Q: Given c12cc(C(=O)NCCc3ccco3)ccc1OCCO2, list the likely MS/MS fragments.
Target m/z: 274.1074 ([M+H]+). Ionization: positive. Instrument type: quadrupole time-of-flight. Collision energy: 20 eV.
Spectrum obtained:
95.050 45 C6H7O+
137.061 30 C8H9O2+
163.040 75 C9H7O3+
180.066 100 C9H10NO3+
274.109 6 C15H16NO4+
Ion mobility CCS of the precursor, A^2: 161.8
